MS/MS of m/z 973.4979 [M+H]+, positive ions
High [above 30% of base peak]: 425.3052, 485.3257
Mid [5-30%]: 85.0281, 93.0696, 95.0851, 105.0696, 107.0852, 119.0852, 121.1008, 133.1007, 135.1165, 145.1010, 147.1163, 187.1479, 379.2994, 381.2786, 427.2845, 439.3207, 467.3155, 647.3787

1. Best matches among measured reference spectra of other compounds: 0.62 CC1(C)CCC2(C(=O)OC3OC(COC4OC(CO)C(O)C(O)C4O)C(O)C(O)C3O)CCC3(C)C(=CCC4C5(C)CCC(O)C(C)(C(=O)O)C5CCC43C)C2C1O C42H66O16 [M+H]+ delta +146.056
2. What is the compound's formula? C48H76O20
3. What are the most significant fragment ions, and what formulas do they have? 485.3257 C30H45O5+; 467.3155 C30H43O4+; 439.3207 C29H43O3+
4. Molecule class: Lipids and lipid-like molecules > Steroids and steroid derivatives
5. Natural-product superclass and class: Terpenoids; Triterpenoids; Lupane triterpenoids
6. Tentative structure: C=C(C)C1CCC2(C(=O)OC3OC(COC4OC(CO)C(OC5OC(C)C(O)C(O)C5O)C(O)C4O)C(O)C(O)C3O)CCC3(C)C(CC(O)C4C5(C)C(CC(=O)O)OC(C)(C)C5CCC43C)C12
7. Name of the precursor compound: Isochiisanoside
8. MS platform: Orbitrap ID-X, MSn scans merged into one pseudo-MS2
9. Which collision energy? stepped or merged NCE 15/20/40/60
